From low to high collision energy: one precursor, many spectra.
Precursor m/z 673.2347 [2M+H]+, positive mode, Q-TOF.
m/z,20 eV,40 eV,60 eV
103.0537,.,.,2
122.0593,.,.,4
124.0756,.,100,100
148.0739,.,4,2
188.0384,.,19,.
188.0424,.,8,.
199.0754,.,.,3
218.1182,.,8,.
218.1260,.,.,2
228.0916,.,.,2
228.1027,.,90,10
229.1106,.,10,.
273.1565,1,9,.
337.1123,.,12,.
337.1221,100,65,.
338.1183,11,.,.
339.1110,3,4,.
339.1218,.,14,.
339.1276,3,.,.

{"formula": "C16H20N2O4S", "smiles": "CN(C)S(=O)(=O)c1ccc(CN2CCOc3ccccc3C2)o1"}
